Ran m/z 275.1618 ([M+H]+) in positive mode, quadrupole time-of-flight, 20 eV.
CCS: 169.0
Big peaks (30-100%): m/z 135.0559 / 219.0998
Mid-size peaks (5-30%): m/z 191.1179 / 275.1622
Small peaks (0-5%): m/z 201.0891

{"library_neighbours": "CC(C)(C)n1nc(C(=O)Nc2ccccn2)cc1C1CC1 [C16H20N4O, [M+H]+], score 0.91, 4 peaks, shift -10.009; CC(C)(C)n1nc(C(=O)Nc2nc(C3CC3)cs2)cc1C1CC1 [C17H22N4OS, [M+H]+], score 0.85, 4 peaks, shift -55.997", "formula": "C13H18N6O", "fragments": "219.0998 C9H11N6O+, 191.1179 C11H15N2O+, 135.0559 C7H7N2O+", "smiles": "CC(C)(C)n1nc(C(=O)Nc2nnc[nH]2)cc1C1CC1"}
